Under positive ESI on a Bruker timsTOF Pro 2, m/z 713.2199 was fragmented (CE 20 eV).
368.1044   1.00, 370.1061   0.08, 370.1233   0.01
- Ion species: [2M+Na]+
- Monoisotopic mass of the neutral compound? 345.1147
- Which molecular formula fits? C17H19N3O3S
- What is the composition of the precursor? C34H38N6NaO6S2+
